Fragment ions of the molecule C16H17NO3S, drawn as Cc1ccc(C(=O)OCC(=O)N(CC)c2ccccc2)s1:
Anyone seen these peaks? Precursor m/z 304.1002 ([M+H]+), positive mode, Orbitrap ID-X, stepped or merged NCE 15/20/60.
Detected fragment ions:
small at m/z 97.0109.
medium at m/z 53.0387.
large at m/z 125.0055 183.0108.
